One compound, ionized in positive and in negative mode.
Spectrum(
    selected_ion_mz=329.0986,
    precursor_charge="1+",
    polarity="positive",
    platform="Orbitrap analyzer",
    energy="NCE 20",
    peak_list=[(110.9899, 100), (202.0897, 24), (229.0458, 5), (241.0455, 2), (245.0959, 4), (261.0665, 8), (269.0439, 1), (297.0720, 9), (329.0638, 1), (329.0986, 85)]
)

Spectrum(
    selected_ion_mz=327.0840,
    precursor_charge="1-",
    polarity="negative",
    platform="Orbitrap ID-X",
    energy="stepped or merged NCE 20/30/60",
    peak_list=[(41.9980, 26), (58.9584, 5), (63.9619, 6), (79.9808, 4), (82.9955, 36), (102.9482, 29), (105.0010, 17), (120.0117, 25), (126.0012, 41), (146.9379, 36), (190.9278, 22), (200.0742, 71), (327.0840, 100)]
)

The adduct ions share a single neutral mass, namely 328.0913 from 329.0986 as [M+H]+, 328.0913 from 327.0840 as [M-H]-.
MolecularFormula: C14H20N2O3S2. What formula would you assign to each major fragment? from the [M-H]- precursor, 200.0742 C9H14NO2S-; 126.0012 C5H4NOS-; 120.0117 C3H6NO2S-; 82.9955 C4H3S-; 41.9980 CNO-. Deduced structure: O=C(NCC1CCN(S(=O)(=O)C2CC2)CC1)c1ccsc1.
